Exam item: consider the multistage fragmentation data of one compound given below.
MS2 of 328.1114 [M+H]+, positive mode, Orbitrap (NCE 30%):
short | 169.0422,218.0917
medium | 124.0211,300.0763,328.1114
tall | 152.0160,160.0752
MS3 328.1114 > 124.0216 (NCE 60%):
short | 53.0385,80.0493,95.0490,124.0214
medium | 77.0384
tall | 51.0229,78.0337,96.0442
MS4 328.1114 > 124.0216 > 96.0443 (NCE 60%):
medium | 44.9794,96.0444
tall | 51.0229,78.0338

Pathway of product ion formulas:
C17H18N3O2S+ -(C11H12N2O2)-> C6H6NS+
- Formula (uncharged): C17H17N3O2S
- Which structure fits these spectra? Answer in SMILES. O=C(CSc1ccccn1)NCc1ccc2c(c1)CCC(=O)N2
